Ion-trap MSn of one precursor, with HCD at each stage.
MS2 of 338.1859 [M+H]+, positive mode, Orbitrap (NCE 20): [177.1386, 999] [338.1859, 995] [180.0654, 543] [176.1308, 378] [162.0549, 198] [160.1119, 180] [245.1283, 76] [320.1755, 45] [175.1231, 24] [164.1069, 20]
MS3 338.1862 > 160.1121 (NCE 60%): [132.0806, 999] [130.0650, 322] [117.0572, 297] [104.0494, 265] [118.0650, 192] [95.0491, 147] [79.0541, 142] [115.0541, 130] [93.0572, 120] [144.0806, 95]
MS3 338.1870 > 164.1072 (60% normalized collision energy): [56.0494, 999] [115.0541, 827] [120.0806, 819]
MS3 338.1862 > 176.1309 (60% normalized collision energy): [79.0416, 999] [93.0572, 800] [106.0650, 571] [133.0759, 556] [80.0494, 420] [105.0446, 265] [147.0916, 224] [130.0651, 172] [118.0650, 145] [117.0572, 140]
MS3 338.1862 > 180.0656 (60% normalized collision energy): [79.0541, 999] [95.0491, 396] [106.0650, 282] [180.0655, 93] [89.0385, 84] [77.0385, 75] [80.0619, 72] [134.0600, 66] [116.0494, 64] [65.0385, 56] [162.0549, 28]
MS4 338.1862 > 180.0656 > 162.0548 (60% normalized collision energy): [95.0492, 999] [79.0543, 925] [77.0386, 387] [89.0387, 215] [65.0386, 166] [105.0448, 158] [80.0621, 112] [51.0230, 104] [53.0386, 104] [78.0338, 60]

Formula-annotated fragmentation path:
C20H24N3O2+ -(C9H10N2O2)-> C11H14N+
C20H24N3O2+ -(C9H8NO2)-> C11H16N2+
Formula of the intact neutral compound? C20H23N3O2
Write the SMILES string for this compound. O=C(c1ccc(C2CC2)[nH]c1=O)N1CCCCCC1c1ccncc1
